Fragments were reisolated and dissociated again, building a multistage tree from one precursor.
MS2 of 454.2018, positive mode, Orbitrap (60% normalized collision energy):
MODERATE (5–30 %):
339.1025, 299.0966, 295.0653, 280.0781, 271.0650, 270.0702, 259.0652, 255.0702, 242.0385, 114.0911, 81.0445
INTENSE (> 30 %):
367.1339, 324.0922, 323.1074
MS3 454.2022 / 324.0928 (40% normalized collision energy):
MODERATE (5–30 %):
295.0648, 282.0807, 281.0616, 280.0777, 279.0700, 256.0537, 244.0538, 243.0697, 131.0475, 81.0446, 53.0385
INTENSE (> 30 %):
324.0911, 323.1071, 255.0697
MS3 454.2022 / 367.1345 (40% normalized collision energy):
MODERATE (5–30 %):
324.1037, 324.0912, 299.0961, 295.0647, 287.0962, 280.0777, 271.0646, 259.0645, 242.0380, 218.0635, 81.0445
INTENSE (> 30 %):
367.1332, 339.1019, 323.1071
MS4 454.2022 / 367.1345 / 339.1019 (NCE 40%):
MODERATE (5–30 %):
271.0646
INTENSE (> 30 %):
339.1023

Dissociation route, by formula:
C22H28N7O2S+, minus C6H14N2O gives C16H14N5OS+
C22H28N7O2S+, minus C4H9NO gives C18H19N6OS+, minus C2H4 gives C16H15N6OS+
Which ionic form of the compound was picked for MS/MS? [M+H]+. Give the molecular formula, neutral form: C22H27N7O2S. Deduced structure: C1COCCN1CCN1C(=O)c2cc(-c3ccnc(Nc4ccnn4C)n3)sc2C1(C)C.
